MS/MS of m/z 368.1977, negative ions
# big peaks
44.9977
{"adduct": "[M+HCOO]-", "formula": "C20H25N3O", "groups": "amide, benzene ring, pyridine, piperidine", "smiles": "Cc1ccc(C)c(C(=O)NCC2CCN(c3ccncc3)CC2)c1", "name": "2,5-dimethyl-N-{[1-(pyridin-4-yl)piperidin-4-yl]methyl}benzamide", "instrument": "Orbitrap ID-X", "collision_energy": "NCE 60"}
